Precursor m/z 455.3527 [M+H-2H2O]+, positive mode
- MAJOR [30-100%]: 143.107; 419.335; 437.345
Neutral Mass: 490.3658
Formula: C30H50O5
Fragments: 437.345 C30H45O2+, 419.335 C30H43O+, 143.107 C8H15O2+
Neutral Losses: H2O (water) to 437.345, H4O2 (two waters) to 419.335
Class: Terpene glycosides
Smiles: CC(C)(O)C1CCC(C)(C2C(O)CC3(C)C4CC(O)C5C(C)(C)C(O)CCC56CC46CCC23C)O1
Name: Cycloastragenol
Main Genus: Astragalus
Instrument: Orbitrap ID-X
Collision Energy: NCE 20%
